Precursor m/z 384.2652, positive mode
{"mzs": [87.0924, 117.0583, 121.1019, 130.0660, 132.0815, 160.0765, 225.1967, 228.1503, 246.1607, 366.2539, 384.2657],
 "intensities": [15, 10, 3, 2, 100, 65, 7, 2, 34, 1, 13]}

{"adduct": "[M+H]+", "neutral_mass": "383.2573", "formula": "C23H33N3O2", "precursor_ion": "C23H34N3O2+", "fragments": "246.1607 C14H20N3O+, 160.0765 C10H10NO+, 132.0815 C9H10N+, 117.0583 C8H7N+, 87.0924 C4H11N2+", "groups": "amide, pyridine, piperazine", "smiles": "O=C(CCC1CCCCC1)N1CCN(C(=O)C2CCCc3cccnc32)CC1", "instrument": "Bruker timsTOF Pro 2", "collision_energy": "40 eV", "ccs": "193.7"}
